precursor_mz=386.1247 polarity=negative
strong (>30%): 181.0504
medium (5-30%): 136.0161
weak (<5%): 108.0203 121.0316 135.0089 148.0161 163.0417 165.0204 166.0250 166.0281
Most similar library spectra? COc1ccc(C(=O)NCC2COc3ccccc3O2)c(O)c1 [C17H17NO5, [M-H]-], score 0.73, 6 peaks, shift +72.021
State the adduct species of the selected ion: [M-H]-
What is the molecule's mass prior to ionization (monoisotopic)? 387.1318
Candidate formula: C20H21NO7
Top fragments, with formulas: 181.0504 C9H9O4-, 166.0250 C8H6O4-, 136.0161 C7H4O3-, 135.0089 C7H3O3-
What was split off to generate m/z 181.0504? C11H11NO3
Structure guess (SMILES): COC(=O)c1ccc(OC)cc1OCC(=O)Nc1ccc2c(c1)OCCCO2
Instrument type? Bruker timsTOF Pro 2
CE: 40 eV
Collision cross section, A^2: 197.9
